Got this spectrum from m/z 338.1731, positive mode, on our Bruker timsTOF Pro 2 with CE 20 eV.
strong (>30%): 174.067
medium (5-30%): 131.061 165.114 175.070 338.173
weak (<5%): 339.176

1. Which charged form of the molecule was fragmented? [M+H]+
2. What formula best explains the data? C17H19N7O
3. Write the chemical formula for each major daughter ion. 174.067 C9H8N3O+; 165.114 C8H13N4+; 131.061 C8H7N2+
4. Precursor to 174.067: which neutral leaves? C8H12N4
5. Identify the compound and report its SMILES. O=C(NCc1cn2ccccc2n1)N1CCN(c2ncccn2)CC1
